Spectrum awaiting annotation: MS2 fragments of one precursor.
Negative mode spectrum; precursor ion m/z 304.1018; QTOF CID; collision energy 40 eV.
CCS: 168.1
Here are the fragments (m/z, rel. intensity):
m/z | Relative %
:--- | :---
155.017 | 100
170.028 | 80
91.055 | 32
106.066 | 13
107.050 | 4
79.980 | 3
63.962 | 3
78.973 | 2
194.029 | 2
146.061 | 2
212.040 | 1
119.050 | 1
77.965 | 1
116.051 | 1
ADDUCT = [M-H]-
FORMULA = C16H19NO3S
SMILES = Cc1ccccc1S(=O)(=O)NC(CO)Cc1ccccc1
